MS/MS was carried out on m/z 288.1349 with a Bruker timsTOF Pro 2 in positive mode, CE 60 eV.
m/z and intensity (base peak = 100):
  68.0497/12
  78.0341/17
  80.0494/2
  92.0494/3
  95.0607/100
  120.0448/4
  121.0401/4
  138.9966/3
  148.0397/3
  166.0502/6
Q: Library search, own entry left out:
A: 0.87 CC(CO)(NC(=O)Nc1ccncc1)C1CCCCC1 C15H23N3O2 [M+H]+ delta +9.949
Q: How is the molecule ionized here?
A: [M+H]+
Q: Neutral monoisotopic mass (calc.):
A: 287.1270
Q: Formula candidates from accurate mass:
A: C7H19ClFN7O2 (+1.2 ppm), C12H18FN3O4 (-1.8 ppm), C15H17N3O3 (+2.2 ppm); 28 CHNOPSFCl formulas within 10 ppm
Q: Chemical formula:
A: C15H17N3O3
Q: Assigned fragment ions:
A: 166.0502 C8H8NO3+, 121.0401 C6H5N2O+, 120.0448 C7H6NO+, 95.0607 C5H7N2+, 78.0341 C5H4N+
Q: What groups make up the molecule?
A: ester, amide, pyridine
Q: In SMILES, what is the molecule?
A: CCOC(=O)c1c(C)[nH]c(C(=O)Nc2cccnc2)c1C
